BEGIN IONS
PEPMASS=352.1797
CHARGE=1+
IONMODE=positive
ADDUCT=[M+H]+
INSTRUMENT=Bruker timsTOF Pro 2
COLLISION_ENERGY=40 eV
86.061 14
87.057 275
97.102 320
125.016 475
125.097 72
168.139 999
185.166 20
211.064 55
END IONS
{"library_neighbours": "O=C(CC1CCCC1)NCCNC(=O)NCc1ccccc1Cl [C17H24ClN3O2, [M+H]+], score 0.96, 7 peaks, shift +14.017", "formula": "C18H26ClN3O2", "diagnostic_ions": "125.016 = chlorobenzyl", "smiles": "O=C(CC1CCCCC1)NCCNC(=O)NCc1ccc(Cl)cc1"}
